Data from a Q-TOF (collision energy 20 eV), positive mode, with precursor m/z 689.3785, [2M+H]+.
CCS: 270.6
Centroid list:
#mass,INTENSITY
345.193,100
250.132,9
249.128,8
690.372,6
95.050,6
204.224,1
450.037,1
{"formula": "C18H24N4O3", "smiles": "N(C)(Cc1occc1C)C(=O)C1CC(=O)N(C)C1c1cnn(C)c1C"}
